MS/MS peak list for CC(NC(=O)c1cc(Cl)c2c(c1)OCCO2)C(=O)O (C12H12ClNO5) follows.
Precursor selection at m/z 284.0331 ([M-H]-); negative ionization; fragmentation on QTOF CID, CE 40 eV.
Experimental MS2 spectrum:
peaks = [
    (161.012,100,"C8H3NO3-"),
    (105.022,70),
    (148.040,34,"C8H6NO2-"),
    (133.017,30,"C7H3NO2-"),
    (204.065,29,"C11H10NO3-"),
    (176.035,25,"C9H6NO3-"),
    (107.015,25,"C6H3O2-"),
    (132.046,18,"C8H6NO-"),
    (109.030,17),
    (121.028,17),
    (120.046,14),
    (79.017,11),
    (90.035,9),
    (91.019,9,"C6H3O-"),
    (133.029,8,"C8H5O2-"),
    (163.040,8,"C9H7O3-"),
    (120.043,7),
    (134.036,7),
    (189.043,7,"C10H7NO3-"),
    (119.038,5,"C7H5NO-")
]
